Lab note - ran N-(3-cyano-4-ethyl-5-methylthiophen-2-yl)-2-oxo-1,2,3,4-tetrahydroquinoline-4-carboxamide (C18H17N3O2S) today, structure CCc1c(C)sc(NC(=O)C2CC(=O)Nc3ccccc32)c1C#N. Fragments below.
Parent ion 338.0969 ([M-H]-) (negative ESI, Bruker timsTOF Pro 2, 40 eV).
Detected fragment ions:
-----
116.050=6 "C8H6N-"
118.065=7 "C8H8N-"
128.051=45 "C9H6N-"
131.038=6 "C8H5NO-"
138.038=53 "C7H8NS-"
144.046=66 "C9H6NO-"
146.061=100 "C9H8NO-"
150.038=8 "C8H8NS-"
165.049=8 "C8H9N2S-"
172.040=3 "C10H6NO2-"
-----
